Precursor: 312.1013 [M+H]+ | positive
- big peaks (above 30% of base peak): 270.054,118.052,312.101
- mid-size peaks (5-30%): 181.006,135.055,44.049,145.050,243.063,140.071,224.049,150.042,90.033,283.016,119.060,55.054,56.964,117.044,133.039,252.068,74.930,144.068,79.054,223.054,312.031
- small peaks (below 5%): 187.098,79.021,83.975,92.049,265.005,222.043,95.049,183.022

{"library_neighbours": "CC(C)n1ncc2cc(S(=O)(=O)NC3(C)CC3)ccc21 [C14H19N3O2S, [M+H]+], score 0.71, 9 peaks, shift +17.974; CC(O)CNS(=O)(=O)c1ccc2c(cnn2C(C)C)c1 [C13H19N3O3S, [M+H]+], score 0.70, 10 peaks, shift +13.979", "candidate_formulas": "C13H17N3O4S (+0.1 ppm), C13H23ClFNS2 (-1.4 ppm), C12H15FN5O2P (-2.3 ppm); 22 CHNOPSFCl formulas within 5 ppm", "formula": "C13H17N3O4S", "precursor_ion": "C13H18N3O4S+", "fragments": "270.054 C10H12N3O4S+; 224.049 C9H10N3O2S+; 181.006 C7H5N2O2S+; 118.052 C7H6N2+; 44.049 C2H6N+", "neutral_losses": "C3H6 (propene) to 270.054", "smiles": "O=S(=O)(NC(C)C(=O)O)c1ccc2c(cnn2C(C)C)c1", "instrument": "Orbitrap ID-X", "collision_energy": "merged NCE 20/30/60"}
